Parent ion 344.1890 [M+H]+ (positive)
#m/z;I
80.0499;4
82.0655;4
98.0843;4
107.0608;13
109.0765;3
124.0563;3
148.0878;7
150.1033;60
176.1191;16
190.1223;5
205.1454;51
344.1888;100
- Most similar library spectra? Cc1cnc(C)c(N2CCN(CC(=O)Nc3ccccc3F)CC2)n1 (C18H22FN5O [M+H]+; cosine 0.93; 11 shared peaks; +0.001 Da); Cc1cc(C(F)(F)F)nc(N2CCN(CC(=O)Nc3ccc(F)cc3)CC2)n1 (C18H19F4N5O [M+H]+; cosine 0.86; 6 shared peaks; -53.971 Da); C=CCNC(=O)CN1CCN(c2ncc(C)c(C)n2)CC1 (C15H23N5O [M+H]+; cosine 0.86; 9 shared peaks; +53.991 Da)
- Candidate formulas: C10H29N7O2S2 (-2.0 ppm), C18H22FN5O (+2.6 ppm), C10H26FN7O3S (+4.5 ppm), C21H21N5 (+5.9 ppm), C20H25NO4 (+9.8 ppm); 36 CHNOPSFCl formulas within 10 ppm
- Suggest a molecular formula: C18H22FN5O
- Product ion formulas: 109.0765 C6H9N2+, 107.0608 C6H7N2+, 98.0843 C5H10N2+, 82.0655 C5H8N+, 80.0499 C5H6N+
- Propose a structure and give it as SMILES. Cc1cnc(C)c(N2CCN(CC(=O)Nc3ccc(F)cc3)CC2)n1
- Instrument: Bruker timsTOF Pro 2
- Which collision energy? stepped 20/40/60 eV
- CCS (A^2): 186.9
